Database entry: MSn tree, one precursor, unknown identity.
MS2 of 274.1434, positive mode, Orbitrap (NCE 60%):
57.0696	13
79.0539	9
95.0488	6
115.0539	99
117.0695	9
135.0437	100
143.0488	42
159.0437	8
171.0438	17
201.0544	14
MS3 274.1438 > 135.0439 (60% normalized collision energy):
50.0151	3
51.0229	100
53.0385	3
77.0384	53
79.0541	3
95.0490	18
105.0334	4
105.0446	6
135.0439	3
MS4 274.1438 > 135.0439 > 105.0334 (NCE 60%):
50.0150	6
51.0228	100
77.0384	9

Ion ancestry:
C16H20NO3+ -(C8H13NO)-> C8H7O2+ -(CH2O)-> C7H5O+
1. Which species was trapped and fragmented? [M+H]+
2. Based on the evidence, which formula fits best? C16H19NO3
3. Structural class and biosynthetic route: Shikimates and Phenylpropanoids / Phenylpropanoids (C6-C3)
4. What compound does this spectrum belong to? Piperlonguminine
5. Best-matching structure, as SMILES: CC(C)CNC(=O)C=CC=Cc1ccc2c(c1)OCO2
